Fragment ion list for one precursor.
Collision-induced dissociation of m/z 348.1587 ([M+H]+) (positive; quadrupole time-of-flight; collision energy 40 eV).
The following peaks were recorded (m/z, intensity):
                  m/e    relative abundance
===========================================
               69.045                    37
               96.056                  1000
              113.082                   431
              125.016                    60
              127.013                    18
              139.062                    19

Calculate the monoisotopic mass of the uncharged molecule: 347.1513
Elemental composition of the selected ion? C17H23ClN5O+
Annotate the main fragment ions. 125.016 C7H6Cl+; 113.082 C4H9N4+; 96.056 C4H6N3+; 69.045 C3H5N2+
Fragment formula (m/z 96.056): C4H6N3+
Precursor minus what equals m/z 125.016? C10H17N5O
What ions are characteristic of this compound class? 125.016 = chlorobenzyl
Deduce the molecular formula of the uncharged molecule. C17H22ClN5O
Degrees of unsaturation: 9
Functional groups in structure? urea, benzene ring, aryl chloride
Assigned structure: Cn1cnc(CNC(=O)NCC2(c3cccc(Cl)c3)CCCC2)n1
